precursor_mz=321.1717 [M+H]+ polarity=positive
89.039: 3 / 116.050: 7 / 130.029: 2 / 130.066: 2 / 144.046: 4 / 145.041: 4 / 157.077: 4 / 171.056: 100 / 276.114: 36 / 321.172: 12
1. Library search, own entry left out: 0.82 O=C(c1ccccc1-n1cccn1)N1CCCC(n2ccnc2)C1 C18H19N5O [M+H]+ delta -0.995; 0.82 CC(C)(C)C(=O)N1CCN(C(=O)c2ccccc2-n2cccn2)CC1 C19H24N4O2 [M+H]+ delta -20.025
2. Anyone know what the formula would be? C19H20N4O
3. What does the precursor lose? C2H7N (dimethylamine or ethylamine) to 276.114
4. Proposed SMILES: c1ccc(C(=O)Nc2ccccc2CN(C)C)c(-n2cccn2)c1
5. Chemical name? N-{2-[(dimethylamino)methyl]phenyl}-2-(1H-pyrazol-1-yl)benzamide
6. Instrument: Bruker timsTOF Pro 2
7. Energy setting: stepped 20/40/60 eV
8. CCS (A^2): 172.6
